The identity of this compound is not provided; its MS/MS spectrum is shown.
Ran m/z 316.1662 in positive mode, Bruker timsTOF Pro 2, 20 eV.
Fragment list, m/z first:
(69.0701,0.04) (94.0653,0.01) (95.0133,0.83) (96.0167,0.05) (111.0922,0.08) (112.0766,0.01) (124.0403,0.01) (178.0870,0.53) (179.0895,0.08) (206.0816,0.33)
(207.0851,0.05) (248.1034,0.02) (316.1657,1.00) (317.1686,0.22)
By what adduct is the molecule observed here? [M+H]+
What's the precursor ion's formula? C17H22N3O3+
Interpret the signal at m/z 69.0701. C5H9+
Neutral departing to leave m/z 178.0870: C7H10N2O
Formula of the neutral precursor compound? C17H21N3O3
RDB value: 9
What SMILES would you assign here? CC(c1noc(C2CCN(C(=O)c3ccoc3)CC2)n1)C1CC1
